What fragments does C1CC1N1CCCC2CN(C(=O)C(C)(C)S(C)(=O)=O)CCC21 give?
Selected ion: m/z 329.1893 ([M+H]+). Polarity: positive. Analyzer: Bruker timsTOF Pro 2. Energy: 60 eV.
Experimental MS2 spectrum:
[70.0657, 17] [79.0546, 16] [80.0505, 34] [82.0654, 44] [84.0812, 20] [91.0547, 12] [93.0576, 16] [94.0656, 100] [96.0811, 65] [105.0704, 14]
[108.0812, 40] [110.0968, 57] [120.0811, 24] [122.0969, 86] [124.1119, 22] [134.0968, 22] [136.1124, 43] [148.1127, 16] [150.1281, 26] [179.1546, 57]
CCS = 176.7
